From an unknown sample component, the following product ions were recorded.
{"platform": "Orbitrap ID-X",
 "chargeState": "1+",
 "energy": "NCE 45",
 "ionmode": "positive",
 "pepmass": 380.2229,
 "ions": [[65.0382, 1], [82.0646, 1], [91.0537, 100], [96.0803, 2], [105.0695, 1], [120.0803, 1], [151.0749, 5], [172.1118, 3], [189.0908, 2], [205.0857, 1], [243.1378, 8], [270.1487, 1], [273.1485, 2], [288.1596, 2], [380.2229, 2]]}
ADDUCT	[M+H]+
FORMULA	C24H29NO3
SMILES	COc1cc2c(cc1OC)C(=O)C(CC1CCN(Cc3ccccc3)CC1)C2
NAME	donepezil
